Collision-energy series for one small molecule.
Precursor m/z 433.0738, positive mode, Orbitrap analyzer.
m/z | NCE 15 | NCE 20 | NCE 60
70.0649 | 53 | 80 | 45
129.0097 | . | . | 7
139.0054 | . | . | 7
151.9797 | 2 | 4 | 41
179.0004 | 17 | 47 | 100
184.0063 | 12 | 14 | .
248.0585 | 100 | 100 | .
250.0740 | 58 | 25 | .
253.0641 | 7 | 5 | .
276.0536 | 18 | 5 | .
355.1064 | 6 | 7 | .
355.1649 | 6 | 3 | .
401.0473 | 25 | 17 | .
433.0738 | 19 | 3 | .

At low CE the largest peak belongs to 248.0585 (C12H11ClN3O+); by high CE, 179.0004 (C8H4ClN2O+) is largest.
Determine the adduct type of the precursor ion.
[M+H]+
Main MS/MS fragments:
401.0473 C18H14ClN4O3S+; 276.0536 C13H11ClN3O2+; 250.0740 C12H13ClN3O+; 248.0585 C12H11ClN3O+; 184.0063 C7H6NO3S+; 179.0004 C8H4ClN2O+; 151.9797 C6H2NO2S+; 70.0649 C4H8N+
What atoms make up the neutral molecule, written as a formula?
C19H17ClN4O4S
Structure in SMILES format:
COC(=O)c1sccc1NC(=O)N1CCCC1c1nc(-c2cccc(Cl)c2)no1
What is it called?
METHYL 3-({2-[3-(3-CHLOROPHENYL)-1,2,4-OXADIAZOL-5-YL]PYRROLIDINE-1-CARBONYL}AMINO)THIOPHENE-2-CARBOXYLATE
